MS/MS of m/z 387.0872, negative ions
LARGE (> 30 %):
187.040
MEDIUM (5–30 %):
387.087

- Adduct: [M-H]-
- So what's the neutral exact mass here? 388.0947
- Formula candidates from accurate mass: C23H16O6 (-0.5 ppm), C15H20N2O8S (+1.1 ppm), C12H21FN2O9S (-1.8 ppm), C16H22ClFN4S2 (-3.5 ppm), C14H21ClF3N2O3P (+3.7 ppm); 85 CHNOPSFCl formulas within 5 ppm
- Molecular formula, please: C23H16O6
- The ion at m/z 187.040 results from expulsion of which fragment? C12H8O3
- Which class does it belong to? Benzenoids > Naphthalenes > Naphthalenecarboxylic acids and derivatives
- SMILES: c1(Cc2c(O)c(C(=O)O)cc3ccccc23)c(O)c(C(=O)O)cc2ccccc12
- Annotated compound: Pamoic acid
- Which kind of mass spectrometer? Orbitrap ID-X
- CE: NCE 15
